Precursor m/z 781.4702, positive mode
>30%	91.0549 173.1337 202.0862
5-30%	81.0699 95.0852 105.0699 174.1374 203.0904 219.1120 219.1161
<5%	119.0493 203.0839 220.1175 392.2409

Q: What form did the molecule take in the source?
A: [2M+H]+
Q: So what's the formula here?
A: C25H30N2O2
Q: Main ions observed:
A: 202.0862 C12H12NO2+; 173.1337 C13H17+; 91.0549 C7H7+
Q: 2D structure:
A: O=C(NC(c1ccccc1)C1CCCCC1)c1cccc(CN2CCCC2=O)c1
Q: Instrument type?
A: Bruker timsTOF Pro 2
Q: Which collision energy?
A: 60 eV
Q: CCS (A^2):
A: 275.7
